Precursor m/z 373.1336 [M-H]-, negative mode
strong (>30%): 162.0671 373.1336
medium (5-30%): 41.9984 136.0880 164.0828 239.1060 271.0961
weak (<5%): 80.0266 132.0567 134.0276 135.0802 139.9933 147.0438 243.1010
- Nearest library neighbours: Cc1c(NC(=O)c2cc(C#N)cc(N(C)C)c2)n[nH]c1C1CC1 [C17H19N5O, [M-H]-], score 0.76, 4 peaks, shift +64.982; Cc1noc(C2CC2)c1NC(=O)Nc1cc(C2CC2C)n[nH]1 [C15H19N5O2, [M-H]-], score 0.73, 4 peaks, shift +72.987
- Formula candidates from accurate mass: C16H24F2N4S2 (-0.5 ppm), C10H26N6O5S2 (+0.7 ppm), C18H22N4O3S (-1.0 ppm), C14H25ClF2N2O5 (-3.0 ppm), C18H20ClFN6 (-3.5 ppm); 50 CHNOPSFCl formulas within 5 ppm
- Formula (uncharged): C18H22N4O3S
- Canonical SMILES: Cc1c(NC(=O)c2ccc(S(=O)(=O)N3CCCC3)cc2)n[nH]c1C1CC1
- MS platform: Orbitrap ID-X, MSn scans merged into one pseudo-MS2
- Collision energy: NCE 20/40/45/60 merged
